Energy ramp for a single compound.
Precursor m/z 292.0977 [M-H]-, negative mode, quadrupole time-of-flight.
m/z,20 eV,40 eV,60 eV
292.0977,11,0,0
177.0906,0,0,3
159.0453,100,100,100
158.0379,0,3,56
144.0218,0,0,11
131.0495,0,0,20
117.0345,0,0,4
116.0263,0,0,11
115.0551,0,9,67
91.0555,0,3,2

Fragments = 159.0453 C10H7O2-; 158.0379 C10H6O2-; 144.0218 C9H4O2-; 131.0495 C9H7O-; 116.0263 C8H4O-; 115.0551 C9H7-
Formula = C18H15NO3
Smiles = Cc1ccc(NC(=O)c2cc(=O)c3cc(C)ccc3o2)cc1
Name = 6-methyl-N-(4-methylphenyl)-4-oxo-4H-chromene-2-carboxamide
